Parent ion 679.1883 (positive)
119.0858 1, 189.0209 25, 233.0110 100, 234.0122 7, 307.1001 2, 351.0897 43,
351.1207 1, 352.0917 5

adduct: [2M+Na]+
formula: C16H16N4O2S
fragments: 189.0209 C6H6N4NaS+
rdbe: 11
groups: ester, benzene ring, thiazole
smiles: Cc1cccc(C(C)OC(=O)c2sc(-c3nnc[nH]3)nc2C)c1
instrument: Bruker timsTOF Pro 2
collision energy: 40 eV
ccs: 269.5
